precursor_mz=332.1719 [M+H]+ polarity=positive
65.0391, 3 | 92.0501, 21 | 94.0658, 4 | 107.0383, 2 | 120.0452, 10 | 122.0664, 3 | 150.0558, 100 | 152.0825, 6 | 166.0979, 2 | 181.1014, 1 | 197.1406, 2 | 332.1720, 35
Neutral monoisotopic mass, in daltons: 331.1644. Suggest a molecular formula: C16H21N5O3. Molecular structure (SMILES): COc1nc(C)ccc1C(=O)N(C)CC1OCCC1c1ncn[nH]1. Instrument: Bruker timsTOF Pro 2. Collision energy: 20/40/60 eV combined. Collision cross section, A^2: 178.9.
